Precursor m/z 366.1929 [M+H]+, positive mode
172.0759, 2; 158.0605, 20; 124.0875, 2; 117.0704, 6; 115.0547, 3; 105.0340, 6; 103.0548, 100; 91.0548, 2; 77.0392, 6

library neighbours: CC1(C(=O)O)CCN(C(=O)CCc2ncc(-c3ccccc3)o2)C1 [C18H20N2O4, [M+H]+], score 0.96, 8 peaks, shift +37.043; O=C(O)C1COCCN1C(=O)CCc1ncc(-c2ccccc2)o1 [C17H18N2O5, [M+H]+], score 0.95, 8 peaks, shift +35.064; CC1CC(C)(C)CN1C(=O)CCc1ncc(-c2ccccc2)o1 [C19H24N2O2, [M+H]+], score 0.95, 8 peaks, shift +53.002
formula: C20H23N5O2
rdbe: 12
smiles: Cn1cc(N2CCN(C(=O)CCc3ncc(-c4ccccc4)o3)CC2)cn1
instrument: Bruker timsTOF Pro 2
collision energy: 60 eV
ccs: 199.3
